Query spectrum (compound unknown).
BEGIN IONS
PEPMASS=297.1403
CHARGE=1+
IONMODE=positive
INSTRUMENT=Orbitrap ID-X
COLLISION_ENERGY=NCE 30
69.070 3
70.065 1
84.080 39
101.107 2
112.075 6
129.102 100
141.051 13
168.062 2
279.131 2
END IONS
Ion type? [M+H]+. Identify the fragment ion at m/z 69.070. C5H9+. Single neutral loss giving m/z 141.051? C7H12N2O2. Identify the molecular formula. C15H18F2N2O2. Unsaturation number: 7. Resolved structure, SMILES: C1CCCC(NC(=O)CCc2cccc(F)c2F)C(=O)N1.
